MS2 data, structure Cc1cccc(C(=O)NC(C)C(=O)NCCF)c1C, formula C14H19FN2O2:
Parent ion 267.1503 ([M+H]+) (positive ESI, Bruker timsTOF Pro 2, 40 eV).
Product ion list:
tall (>30%):
105.071
medium (5-30%):
134.070 133.066 103.056 79.056
Collision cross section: 228.0
